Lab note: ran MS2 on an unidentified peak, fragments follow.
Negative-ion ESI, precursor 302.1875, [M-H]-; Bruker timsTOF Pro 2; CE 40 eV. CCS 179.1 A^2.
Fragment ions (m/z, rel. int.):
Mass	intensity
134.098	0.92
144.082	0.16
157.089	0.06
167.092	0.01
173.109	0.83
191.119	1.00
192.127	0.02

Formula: C17H25N3O2
Groups: amide, urea, benzene ring
Smiles: Cc1cc(C)c(NC(=O)CNC(=O)NC2CCCC2)c(C)c1
